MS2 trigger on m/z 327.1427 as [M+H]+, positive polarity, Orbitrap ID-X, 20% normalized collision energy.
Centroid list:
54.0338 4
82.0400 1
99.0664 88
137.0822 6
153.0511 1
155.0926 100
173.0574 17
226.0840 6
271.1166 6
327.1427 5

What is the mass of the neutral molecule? 326.1354. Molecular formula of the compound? C15H17F3N4O. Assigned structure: CCC(=O)NCc1cn(C(C)c2ccc(C(F)(F)F)cc2)nn1.
